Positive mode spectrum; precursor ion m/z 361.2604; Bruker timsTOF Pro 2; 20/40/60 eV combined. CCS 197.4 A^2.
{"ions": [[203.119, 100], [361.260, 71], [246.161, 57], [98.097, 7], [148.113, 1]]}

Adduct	[M+H]+
Formula	C20H32N4O2
Smiles	CC1CCN(c2ccc(C(=O)NCCN3CCOCC3(C)C)cn2)CC1
Name	N-[2-(3,3-dimethylmorpholin-4-yl)ethyl]-6-(4-methylpiperidin-1-yl)pyridine-3-carboxamide
